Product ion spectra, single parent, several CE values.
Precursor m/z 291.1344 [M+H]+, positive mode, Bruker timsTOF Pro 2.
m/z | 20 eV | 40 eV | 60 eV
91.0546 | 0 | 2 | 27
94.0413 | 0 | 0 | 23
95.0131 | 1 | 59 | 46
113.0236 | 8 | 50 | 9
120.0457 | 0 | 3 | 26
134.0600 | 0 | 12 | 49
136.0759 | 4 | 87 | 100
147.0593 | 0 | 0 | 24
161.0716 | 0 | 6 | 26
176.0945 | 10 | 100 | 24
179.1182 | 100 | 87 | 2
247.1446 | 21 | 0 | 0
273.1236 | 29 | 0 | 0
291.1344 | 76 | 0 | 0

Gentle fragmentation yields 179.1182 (C10H15N2O+) as the main ion, while stronger fragmentation makes 136.0759 (C8H10NO+) the main ion.
Anyone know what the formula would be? C15H18N2O4
Predicted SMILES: O=C(O)C1(C(=O)N2CCN(c3cccc(O)c3)CC2)CC1
